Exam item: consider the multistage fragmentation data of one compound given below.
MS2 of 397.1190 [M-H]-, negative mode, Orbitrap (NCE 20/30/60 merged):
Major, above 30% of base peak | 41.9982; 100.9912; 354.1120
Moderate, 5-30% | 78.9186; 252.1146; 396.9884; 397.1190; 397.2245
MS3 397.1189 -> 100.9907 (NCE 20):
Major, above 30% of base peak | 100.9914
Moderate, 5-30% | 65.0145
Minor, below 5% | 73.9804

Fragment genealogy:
C19H18ClN6O2- -(C16H16N4O2)-> C3H2ClN2-
formula	C19H19ClN6O2
smiles	Cn1ncc2c1CCN(C(=O)c1ccc(Cn3cc(Cl)cn3)cc1)C2C(N)=O
